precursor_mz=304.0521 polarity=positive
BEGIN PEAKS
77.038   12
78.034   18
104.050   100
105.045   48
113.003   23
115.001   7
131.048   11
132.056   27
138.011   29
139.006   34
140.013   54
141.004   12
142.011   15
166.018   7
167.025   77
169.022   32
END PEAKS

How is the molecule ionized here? [M+H]+. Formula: C11H14ClN3O3S. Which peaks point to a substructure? 77.038 = phenyl. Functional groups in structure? methoxy; aniline nitrogen; sulfonamide; benzene ring; pyrazole; aryl chloride. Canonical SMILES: COC(C)CS(=O)(=O)Nc1cc(Cl)cc2cn[nH]c12. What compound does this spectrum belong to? N-(5-chloro-1H-indazol-7-yl)-2-methoxypropane-1-sulfonamide. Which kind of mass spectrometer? Bruker timsTOF Pro 2. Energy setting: 60 eV. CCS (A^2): 164.8.
